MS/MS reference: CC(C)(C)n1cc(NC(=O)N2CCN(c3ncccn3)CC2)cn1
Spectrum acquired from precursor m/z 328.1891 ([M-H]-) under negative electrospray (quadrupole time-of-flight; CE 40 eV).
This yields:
**30-100%** 94.041 [C4H4N3-] 163.099 [C8H11N4-]
**5-30%** 134.071 [C7H8N3-]
**0-5%** 108.055 [C5H6N3-] 108.033 106.040 [C5H4N3-]
